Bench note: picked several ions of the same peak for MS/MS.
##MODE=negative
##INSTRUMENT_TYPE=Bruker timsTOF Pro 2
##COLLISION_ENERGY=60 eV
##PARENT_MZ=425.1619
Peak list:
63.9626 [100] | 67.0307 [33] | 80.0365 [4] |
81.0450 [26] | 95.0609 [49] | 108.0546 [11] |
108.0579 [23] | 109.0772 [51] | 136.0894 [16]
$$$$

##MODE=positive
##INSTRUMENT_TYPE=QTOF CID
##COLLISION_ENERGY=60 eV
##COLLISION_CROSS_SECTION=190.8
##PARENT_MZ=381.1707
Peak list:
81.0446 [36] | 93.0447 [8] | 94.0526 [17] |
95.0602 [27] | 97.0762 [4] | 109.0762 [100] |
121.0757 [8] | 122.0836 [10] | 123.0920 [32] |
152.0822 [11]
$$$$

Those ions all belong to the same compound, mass 380.1637 from 425.1619 as [M+HCOO]-; 380.1634 from 381.1707 as [M+H]+.
Q: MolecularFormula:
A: C16H24N6O3S
Q: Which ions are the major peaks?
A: from the [M+H]+ precursor, 123.0920 C7H11N2+; 109.0762 C6H9N2+; 95.0602 C5H7N2+; 94.0526 C5H6N2+; 81.0446 C4H5N2+
Q: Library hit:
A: 3-(1-ethyl-1H-pyrazol-4-yl)-1,1-dioxo-N-[3-(1H-pyrazol-1-yl)propyl]-1lambda6-thiomorpholine-4-carboxamide
Q: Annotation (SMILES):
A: CCn1cc(C2CS(=O)(=O)CCN2C(=O)NCCCn2cccn2)cn1
